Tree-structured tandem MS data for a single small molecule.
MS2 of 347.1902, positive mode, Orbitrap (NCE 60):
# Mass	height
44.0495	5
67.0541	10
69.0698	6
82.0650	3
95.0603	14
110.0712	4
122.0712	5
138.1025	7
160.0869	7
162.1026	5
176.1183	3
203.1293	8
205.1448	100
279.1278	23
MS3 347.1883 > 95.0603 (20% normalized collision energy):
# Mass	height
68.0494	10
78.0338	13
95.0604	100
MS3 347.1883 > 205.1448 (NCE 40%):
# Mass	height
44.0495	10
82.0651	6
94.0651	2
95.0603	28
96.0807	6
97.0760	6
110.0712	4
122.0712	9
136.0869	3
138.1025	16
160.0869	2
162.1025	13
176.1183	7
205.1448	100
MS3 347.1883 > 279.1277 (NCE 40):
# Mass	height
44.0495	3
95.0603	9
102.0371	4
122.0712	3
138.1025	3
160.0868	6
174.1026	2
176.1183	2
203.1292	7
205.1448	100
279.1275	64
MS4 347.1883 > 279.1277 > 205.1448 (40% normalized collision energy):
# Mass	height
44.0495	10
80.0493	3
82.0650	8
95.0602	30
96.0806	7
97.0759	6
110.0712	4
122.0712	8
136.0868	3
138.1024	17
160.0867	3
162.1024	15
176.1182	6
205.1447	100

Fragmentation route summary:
C18H27N4OS+ -(C13H20N2OS)-> C5H7N2+
C18H27N4OS+ -(C7H10OS)-> C11H17N4+
C18H27N4OS+ -(C5H8)-> C13H19N4OS+ -(C2H2OS)-> C11H17N4+
1. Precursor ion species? [M+H]+
2. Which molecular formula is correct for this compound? C18H26N4OS
3. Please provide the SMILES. Cc1ccc(N2CC3CN(C(=O)CSC4CCCC4)CC3C2)nn1
